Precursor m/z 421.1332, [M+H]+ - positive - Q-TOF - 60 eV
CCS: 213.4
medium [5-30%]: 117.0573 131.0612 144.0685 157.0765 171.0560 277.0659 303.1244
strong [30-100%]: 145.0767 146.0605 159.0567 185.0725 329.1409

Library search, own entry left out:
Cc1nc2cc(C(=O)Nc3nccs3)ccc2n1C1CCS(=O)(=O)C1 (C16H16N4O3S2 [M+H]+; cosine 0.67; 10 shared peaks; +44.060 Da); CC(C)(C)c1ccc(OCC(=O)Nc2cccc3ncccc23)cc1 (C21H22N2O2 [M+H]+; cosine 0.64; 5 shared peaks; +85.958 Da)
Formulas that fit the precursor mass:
C16H25ClF4N2O2S (-0.5 ppm), C22H20N4O3S (+0.7 ppm), C17H23F3N4OS2 (-1.5 ppm), C20H30Cl2O3S (-8.0 ppm), C17H26ClFN4OS2 (+9.2 ppm); 216 CHNOPSFCl formulas within 10 ppm
What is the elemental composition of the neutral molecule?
C22H20N4O3S
Major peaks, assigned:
329.1409 C20H17N4O+, 185.0725 C11H9N2O+, 159.0567 C9H7N2O+
Which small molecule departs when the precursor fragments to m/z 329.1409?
C2H4O2S
Structure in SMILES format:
Cc1nc2cc(C(=O)Nc3ccc4ncccc4c3)ccc2n1C1CCS(=O)(=O)C1
